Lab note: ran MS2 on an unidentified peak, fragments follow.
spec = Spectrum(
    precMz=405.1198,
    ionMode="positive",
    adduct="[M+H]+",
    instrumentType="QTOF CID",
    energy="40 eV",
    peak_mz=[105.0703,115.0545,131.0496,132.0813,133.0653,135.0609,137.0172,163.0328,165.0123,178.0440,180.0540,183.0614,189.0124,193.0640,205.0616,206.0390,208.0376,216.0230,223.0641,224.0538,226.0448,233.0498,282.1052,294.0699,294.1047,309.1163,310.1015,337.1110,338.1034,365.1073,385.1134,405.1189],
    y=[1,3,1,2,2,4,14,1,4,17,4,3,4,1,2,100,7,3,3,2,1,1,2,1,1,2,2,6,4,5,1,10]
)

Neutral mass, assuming [M+H]+: 405.1198 - 1.0073 = 404.1125 Da.
Against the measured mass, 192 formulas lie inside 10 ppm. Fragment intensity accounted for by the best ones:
C12H18F2N10S2 0.0 ppm, 98%
C20H22FN2O2PS +0.4 ppm, 98%
C12H18FN8O5P +0.8 ppm, 98%
C19H18F2N4O2S +1.7 ppm, 100%
Top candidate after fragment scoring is C19H18F2N4O2S at +1.7 ppm with RDBE 12.
Consistent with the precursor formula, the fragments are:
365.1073 C19H17N4O2S+, loss of F2H2
337.1110 C18H17N4OS+, loss of CH2F2O
135.0609 C9H8F+, loss of C10H11FN4O2S
115.0545 C9H7+, loss of C10H12F2N4O2S
Output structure Cc1nc(N)c2c(C)c(C(=O)NC3CC3c3ccc(OC(F)F)cc3)sc2n1, formula C19H18F2N4O2S.
